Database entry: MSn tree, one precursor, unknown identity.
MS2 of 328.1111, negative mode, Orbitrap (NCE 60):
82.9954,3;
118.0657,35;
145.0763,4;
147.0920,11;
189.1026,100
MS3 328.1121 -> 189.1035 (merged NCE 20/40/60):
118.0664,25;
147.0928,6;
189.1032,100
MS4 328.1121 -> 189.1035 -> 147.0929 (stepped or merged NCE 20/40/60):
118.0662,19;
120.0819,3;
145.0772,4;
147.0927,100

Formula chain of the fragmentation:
C17H18N3O2S- -(C6H5NOS)-> C11H13N2O- -(C2H2O)-> C9H11N2-
1. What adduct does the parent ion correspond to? [M-H]-
2. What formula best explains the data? C17H19N3O2S
3. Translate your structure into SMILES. CC(=O)N1CCc2ccc(NC(=O)NCc3cccs3)cc2C1
